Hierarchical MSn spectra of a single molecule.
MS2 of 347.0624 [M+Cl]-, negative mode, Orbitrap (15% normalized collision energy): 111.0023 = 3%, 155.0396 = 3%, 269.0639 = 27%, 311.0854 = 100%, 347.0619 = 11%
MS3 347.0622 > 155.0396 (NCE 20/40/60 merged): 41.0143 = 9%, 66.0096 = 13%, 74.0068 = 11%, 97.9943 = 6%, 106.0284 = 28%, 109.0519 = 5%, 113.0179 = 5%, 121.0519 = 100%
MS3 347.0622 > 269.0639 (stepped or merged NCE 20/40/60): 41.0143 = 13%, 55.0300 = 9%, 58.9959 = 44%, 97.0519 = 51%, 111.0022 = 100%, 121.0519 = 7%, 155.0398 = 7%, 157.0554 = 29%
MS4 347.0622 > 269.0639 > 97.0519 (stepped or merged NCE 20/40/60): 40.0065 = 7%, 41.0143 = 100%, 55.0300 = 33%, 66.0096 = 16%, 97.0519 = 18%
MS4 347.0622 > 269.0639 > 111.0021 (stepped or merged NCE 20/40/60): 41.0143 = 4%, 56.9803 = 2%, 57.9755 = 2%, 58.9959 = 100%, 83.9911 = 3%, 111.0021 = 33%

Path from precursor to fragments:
C10H16ClN8S2- -(C5H9ClN4S)-> C5H7N4S-
C10H16ClN8S2- -(CH3ClN2)-> C9H13N6S2- -(C6H8N2S2)-> C3H5N4-
C10H16ClN8S2- -(CH3ClN2)-> C9H13N6S2- -(C5H10N4S)-> C4H3N2S-
Which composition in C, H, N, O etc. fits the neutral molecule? C10H16N8S2
Assigned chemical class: Thiazoles
Best-matching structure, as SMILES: CN=C(NC#N)NCCSCc1csc(N=C(N)N)n1
Which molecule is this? Tiotidine
